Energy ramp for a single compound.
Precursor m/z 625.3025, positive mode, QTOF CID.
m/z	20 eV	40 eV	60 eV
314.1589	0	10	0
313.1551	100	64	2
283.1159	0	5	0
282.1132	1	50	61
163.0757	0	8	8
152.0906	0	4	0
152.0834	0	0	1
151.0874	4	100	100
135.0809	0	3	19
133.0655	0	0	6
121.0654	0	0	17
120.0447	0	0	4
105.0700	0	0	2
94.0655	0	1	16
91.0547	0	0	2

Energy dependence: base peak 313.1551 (C18H21N2O3+) at low CE -> 151.0874 (C8H11N2O+) at high CE.
Adduct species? [2M+H]+. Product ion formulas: 313.1551 C18H21N2O3+; 282.1132 C17H16NO3+; 151.0874 C8H11N2O+; 135.0809 C9H11O+; 121.0654 C8H9O+; 94.0655 C6H8N+. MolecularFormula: C18H20N2O3. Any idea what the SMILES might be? CNC(=O)c1cccc(NC(=O)CCc2cccc(OC)c2)c1. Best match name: 3-[3-(3-methoxyphenyl)propanamido]-N-methylbenzamide.
